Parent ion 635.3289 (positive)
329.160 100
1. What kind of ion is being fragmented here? [2M+Na]+
2. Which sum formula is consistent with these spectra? C15H22N4O3
3. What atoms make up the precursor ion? C30H44N8NaO6+
4. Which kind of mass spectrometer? Bruker timsTOF Pro 2
5. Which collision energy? 40 eV
6. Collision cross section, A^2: 250.0
